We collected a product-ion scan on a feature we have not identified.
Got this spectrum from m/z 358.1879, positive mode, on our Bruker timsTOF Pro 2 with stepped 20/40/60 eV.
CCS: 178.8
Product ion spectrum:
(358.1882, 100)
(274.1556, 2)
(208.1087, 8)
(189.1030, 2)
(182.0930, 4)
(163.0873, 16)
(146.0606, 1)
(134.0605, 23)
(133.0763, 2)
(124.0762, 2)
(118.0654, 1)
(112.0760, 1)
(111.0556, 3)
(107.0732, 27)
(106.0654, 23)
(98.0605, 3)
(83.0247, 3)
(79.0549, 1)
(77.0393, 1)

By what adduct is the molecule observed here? [M+H]+. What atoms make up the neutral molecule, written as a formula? C18H23N5O3. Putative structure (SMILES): Cc1noc(C2CN(C3CN(C(=O)Cc4cccnc4C)C3)CCO2)n1. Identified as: 1-{3-[2-(3-methyl-1,2,4-oxadiazol-5-yl)morpholin-4-yl]azetidin-1-yl}-2-(2-methylpyridin-3-yl)ethan-1-one.
